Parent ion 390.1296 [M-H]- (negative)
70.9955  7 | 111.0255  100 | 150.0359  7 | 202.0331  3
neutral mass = 391.1366
formula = C19H22FN3O3S
smiles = Cc1nc(COc2ccc(F)cc2)sc1C(=O)NC1CCN(C(C)C)C1=O
instrument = Bruker timsTOF Pro 2
collision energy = 40 eV
ccs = 201.7
